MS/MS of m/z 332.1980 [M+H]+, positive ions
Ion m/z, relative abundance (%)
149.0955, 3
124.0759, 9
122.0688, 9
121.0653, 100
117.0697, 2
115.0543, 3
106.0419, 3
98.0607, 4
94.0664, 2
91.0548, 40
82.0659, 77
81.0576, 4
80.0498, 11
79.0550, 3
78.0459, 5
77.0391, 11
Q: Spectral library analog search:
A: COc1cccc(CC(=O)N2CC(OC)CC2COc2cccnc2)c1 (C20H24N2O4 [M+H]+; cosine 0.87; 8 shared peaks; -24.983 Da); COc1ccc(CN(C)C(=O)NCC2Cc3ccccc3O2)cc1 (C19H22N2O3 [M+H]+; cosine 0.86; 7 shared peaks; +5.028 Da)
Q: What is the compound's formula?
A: C18H25N3O3
Q: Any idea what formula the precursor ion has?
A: C18H26N3O3+
Q: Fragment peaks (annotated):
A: 124.0759 C7H10NO+, 121.0653 C8H9O+, 98.0607 C5H8NO+, 91.0548 C7H7+, 82.0659 C5H8N+, 81.0576 C5H7N+, 80.0498 C5H6N+, 77.0391 C6H5+
Q: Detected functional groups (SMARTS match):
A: methoxy, urea, benzene ring
Q: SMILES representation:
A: COc1cccc(CCCNC(=O)NC(C)c2c(C)noc2C)c1
Q: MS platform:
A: Bruker timsTOF Pro 2
Q: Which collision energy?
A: 60 eV
